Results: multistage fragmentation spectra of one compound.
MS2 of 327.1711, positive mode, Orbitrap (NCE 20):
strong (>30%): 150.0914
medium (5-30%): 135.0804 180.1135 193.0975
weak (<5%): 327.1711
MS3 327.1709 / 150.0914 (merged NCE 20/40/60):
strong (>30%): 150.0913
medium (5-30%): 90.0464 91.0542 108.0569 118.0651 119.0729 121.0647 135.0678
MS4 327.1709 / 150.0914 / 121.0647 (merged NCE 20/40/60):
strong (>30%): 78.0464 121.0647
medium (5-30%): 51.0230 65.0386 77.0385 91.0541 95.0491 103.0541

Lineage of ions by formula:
C19H23N2O3+, minus C10H11NO2 gives C9H12NO+, minus CH3N gives C8H9O+
Question: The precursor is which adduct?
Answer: [M+H-H2O]+
Question: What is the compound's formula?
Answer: C19H24N2O4
Question: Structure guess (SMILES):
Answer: COc1cccc(C(O)CNC(=O)NC(C)c2cccc(OC)c2)c1
